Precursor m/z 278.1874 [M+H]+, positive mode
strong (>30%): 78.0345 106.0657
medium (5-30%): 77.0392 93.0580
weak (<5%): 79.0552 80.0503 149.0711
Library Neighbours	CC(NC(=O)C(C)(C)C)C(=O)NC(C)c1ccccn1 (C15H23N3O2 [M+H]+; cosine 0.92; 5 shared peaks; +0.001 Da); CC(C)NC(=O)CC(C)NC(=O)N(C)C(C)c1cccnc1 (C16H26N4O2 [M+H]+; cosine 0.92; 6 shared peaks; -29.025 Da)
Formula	C15H23N3O2
Smiles	CCCCN(CC)C(=O)C(=O)NCCc1ccccn1
Instrument	Bruker timsTOF Pro 2
Collision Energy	60 eV
